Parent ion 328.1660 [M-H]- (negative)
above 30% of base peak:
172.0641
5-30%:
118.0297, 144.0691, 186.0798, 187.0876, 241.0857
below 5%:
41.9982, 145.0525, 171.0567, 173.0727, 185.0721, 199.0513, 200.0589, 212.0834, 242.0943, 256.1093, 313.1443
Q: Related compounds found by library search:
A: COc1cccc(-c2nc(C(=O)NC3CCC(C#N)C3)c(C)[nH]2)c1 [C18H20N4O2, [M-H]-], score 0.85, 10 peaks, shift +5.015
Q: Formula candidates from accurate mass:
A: C10H27N5O5S (0.0 ppm), C13H23F4N3O2 (+1.9 ppm), C18H23N3O3 (-2.0 ppm), C11H28FN5OS2 (+4.1 ppm); 18 CHNOPSFCl formulas within 5 ppm
Q: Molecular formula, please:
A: C18H23N3O3
Q: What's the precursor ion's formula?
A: C18H22N3O3-
Q: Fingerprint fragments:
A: 41.9982 = cyanate
Q: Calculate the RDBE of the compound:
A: 9
Q: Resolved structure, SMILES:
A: COc1cccc(-c2nc(C(=O)N3CCOCC3(C)C)c(C)[nH]2)c1
Q: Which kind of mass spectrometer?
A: Orbitrap ID-X
Q: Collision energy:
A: NCE 60
